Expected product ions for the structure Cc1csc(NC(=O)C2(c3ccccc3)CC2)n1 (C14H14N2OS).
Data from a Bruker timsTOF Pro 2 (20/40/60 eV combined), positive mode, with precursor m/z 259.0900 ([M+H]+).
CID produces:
abundant (>30%): 91.0542; 115.0545; 117.0701
less abundant (5-30%): 145.0652; 259.0903
Collision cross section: 157.6
